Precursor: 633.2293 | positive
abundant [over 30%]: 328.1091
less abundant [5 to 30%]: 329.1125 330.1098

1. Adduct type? [2M+Na]+
2. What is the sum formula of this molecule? C15H19N3O2S
3. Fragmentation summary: 328.1091 C15H19N3NaO2S+
4. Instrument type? Bruker timsTOF Pro 2
5. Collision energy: 60 eV
6. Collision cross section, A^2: 258.0
